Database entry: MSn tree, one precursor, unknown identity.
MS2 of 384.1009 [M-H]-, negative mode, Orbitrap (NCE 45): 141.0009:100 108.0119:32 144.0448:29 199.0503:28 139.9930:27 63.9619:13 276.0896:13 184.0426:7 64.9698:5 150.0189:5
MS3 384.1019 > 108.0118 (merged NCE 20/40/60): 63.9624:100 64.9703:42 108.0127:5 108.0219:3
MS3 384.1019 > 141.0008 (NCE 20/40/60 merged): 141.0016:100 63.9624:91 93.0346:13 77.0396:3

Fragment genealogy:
C19H18N3O4S- -(C17H12N2O2)-> C2H6NO2S-
C19H18N3O4S- -(C13H13N3O2)-> C6H5O2S-
{"formula": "C19H19N3O4S", "smiles": "N(C)(C)S(=O)(=O)c1ccc(C(=O)NCc2ccnc(-c3ccco3)c2)cc1"}
